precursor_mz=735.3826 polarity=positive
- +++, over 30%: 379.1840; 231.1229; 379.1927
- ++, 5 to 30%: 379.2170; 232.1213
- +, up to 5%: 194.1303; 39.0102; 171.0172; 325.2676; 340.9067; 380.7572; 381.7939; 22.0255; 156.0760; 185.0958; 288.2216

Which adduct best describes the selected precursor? [2M+Na]+
So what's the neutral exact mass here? 356.1961
Formula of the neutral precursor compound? C18H24N6O2
Note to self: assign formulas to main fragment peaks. 194.1303 C10H16N3O+
Output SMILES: c1(C2CC(OC)CN2C(=O)c2[nH]nc3c2CCCC3)nc(C2CC2)n[nH]1
MS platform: Bruker timsTOF Pro 2
CE: 60 eV
Collision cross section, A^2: 271.4
